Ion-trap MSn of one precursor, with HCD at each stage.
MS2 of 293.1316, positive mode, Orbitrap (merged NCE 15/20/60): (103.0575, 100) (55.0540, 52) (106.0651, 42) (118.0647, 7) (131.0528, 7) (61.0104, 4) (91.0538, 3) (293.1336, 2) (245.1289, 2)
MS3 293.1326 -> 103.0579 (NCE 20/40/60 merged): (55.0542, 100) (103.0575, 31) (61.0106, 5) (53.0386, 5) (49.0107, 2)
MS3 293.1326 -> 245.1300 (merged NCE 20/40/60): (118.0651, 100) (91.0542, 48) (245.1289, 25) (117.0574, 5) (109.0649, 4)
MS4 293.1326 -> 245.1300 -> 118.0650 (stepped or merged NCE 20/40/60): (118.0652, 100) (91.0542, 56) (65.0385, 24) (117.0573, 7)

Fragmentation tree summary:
C15H21N2O2S+ -(C10H10N2O2)-> C5H11S+
C15H21N2O2S+ -(CH4S)-> C14H17N2O2+ -(C6H9NO2)-> C8H8N+
1. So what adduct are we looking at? [M+H]+
2. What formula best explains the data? C15H20N2O2S
3. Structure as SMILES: CSCC(C)(C)C(=O)N1CC(=O)Nc2ccccc2C1
